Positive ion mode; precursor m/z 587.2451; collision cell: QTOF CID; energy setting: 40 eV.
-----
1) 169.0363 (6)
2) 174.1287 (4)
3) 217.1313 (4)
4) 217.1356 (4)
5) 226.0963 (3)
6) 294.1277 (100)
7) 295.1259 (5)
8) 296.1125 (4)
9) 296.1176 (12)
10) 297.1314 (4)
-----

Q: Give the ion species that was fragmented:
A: [2M+H]+
Q: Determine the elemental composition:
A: C14H19N3O2S
Q: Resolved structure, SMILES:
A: Cc1ccc(C)c(S(=O)(=O)NCCCn2ccnc2)c1
Q: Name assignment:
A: N-[3-(1H-imidazol-1-yl)propyl]-2,5-dimethylbenzene-1-sulfonamide
